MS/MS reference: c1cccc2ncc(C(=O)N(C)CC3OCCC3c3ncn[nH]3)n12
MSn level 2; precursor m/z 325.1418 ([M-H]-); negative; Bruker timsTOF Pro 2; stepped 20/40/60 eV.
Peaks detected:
peak 117.0464 I=100
peak 120.0570 I=20
peak 150.0674 I=3
peak 174.0668 I=20
peak 325.1427 I=72
Collision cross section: 173.8
